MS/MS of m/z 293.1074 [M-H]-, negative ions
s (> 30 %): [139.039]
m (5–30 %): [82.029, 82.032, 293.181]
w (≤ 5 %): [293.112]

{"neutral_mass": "294.1150", "candidate_formulas": "C13H18N4O2S (-1.3 ppm), C8H18F4N4OS (+3.2 ppm), C11H23N2O3PS (-6.9 ppm), C9H14N10S (+7.9 ppm), C9H19F4N2O2P (+9.0 ppm); 33 CHNOPSFCl formulas within 10 ppm", "formula": "C13H18N4O2S", "fragments": "139.039 C5H5N3O2-, 82.029 C4H4NO-", "groups": "urea, thiazole", "smiles": "CCC(C)(NC(=O)Nc1cc(C)on1)c1nc(C)cs1", "instrument": "Bruker timsTOF Pro 2", "collision_energy": "20/40/60 eV combined"}
